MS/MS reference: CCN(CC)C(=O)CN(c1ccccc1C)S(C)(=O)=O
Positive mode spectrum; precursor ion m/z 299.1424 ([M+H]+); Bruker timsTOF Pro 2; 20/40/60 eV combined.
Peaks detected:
91.0547 13 C7H7+
118.0657 2 C8H8N+
120.0813 100 C8H10N+
220.1576 34 C13H20N2O+
CCS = 162.3
